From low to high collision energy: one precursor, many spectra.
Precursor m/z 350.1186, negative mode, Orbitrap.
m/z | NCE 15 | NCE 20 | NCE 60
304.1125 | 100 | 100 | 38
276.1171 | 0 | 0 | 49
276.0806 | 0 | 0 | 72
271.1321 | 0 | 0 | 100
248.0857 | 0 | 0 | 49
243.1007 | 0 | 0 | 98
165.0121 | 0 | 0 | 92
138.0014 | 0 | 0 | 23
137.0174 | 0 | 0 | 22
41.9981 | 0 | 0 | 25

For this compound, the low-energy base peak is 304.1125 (C15H18N3O2S-) and the high-energy base peak is 271.1321 (C15H17N3O2-).
1. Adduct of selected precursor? [M+HCOO]-
2. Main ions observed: 304.1125 C15H18N3O2S-, 276.1171 C14H18N3OS-, 276.0806 C13H14N3O2S-, 271.1321 C15H17N3O2-, 248.0857 C12H14N3OS-, 165.0121 C7H5N2OS-, 138.0014 C6H4NOS-, 137.0174 C6H5N2S-
3. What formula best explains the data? C15H19N3O2S
4. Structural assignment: CCC1(CNC(=O)c2cnc3c(c2)NC(=O)CS3)CCC1
